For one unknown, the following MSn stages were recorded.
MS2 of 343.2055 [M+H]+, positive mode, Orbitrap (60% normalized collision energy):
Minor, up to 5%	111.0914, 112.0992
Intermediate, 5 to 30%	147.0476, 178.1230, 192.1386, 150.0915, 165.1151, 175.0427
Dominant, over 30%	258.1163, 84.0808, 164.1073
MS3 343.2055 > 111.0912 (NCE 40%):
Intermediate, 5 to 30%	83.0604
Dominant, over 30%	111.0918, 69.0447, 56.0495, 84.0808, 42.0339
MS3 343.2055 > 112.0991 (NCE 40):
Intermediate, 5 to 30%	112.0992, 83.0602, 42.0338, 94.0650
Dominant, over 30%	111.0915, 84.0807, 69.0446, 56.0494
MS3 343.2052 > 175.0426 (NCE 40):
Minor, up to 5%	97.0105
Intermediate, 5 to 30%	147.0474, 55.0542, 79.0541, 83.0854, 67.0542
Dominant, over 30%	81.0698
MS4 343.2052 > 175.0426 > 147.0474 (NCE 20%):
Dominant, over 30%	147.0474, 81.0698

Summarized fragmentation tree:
C17H31N2O3S+ -(C11H20O3S)-> C6H11N2+
C17H31N2O3S+ -(C11H19O3S)-> C6H12N2+
C17H31N2O3S+ -(C10H20N2)-> C7H11O3S+ -(CO)-> C6H11O2S+
Formula: C17H30N2O3S
Smiles: C1CCN(CC2CCCN2C(=O)CC2CCCS(=O)(=O)C2)CC1
